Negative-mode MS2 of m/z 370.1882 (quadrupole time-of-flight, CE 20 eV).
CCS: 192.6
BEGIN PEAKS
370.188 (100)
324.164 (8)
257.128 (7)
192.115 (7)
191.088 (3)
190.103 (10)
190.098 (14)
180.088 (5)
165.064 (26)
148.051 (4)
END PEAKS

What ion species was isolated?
[M-H]-
Possible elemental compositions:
C19H25N5O3 (-0.7 ppm), C19H28ClF2N3 (+4.0 ppm), C11H30ClN9OS (-7.5 ppm); 50 CHNOPSFCl formulas within 10 ppm
Molecular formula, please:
C19H25N5O3
What's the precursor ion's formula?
C19H24N5O3-
Can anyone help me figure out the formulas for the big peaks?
324.164 C18H20N4O2-
Connectivity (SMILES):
COc1cccc(CCC(=O)N2CCC(C3CC3)C2c2n[nH]c(=O)n2C)n1
